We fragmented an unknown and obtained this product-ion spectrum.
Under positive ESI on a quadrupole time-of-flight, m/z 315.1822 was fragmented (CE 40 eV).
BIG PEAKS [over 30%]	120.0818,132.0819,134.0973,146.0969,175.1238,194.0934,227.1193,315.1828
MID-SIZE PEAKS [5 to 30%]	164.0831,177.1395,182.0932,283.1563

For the [M+H]+ case the neutral comes to 315.1822 - 1.0073 = 314.1749 Da.
Within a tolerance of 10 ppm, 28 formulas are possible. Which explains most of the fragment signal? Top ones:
C17H22N4O2 +2.1 ppm, 100%
C12H23ClN8 +4.8 ppm, 96%
C10H19FN10O +7.0 ppm, 100%
Fragment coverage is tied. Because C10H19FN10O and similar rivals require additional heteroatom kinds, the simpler C17H22N4O2 is chosen (+2.1 ppm; RDBE 9).
Taking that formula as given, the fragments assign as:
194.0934 C9H12N3O2+, loss of C8H11N
175.1238 C11H15N2+, loss of C6H8N2O2
134.0973 C9H12N+, loss of C8H11N3O2
132.0819 C9H10N+, loss of C8H13N3O2
120.0818 C8H10N+, loss of C9H13N3O2
Conclusion: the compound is COCc1nc(O)cc(N2CCC(c3ccc(C)nc3)CC2)n1, formula C17H22N4O2.
